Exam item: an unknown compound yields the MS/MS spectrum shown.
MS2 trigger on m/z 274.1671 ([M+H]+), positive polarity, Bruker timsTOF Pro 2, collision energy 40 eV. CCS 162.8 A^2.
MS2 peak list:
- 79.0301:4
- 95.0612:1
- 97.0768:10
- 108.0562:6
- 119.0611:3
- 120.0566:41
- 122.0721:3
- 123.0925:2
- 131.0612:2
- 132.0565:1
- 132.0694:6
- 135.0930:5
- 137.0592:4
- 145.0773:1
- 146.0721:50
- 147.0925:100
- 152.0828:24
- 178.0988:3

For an [M+H]+ ion, the uncharged species has mass 274.1671 - 1.0073 = 273.1598 Da.
10 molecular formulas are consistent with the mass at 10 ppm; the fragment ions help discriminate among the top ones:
C11H20FN5O2 -1.0 ppm, 24%
C12H24N3O2P -2.9 ppm, 24%
C14H19N5O +3.2 ppm, 100%
Given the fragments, C14H19N5O is the most plausible formula (+3.2 ppm; RDBE 8).
Fragment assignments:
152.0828 C7H10N3O+, loss of C7H10N2
147.0925 C9H11N2+, loss of C5H9N3O
146.0721 C8H8N3+, loss of C6H12N2O
135.0930 C8H11N2+, loss of C6H9N3O
132.0694 C8H8N2+, loss of C6H12N3O
120.0566 C6H6N3+, loss of C8H14N2O
108.0562 C5H6N3+, loss of C9H14N2O
97.0768 C5H9N2+, loss of C9H11N3O
79.0301 C4H3N2+, loss of C10H17N3O
Putative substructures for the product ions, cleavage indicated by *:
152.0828 *C(CN(*)c1ncccn1)OC
146.0721 *C1CC(*)N(c2ncccn2)C1
108.0562 *CN(*)c1ncccn1
97.0768 *c1nc(C)c(C)[nH]1
Identity: 2-[(2S,4R)-2-(4,5-dimethyl-1H-imidazol-2-yl)-4-methoxypyrrolidin-1-yl]pyrimidine, C14H19N5O, structure COC1CC(c2nc(C)c(C)[nH]2)N(c2ncccn2)C1.
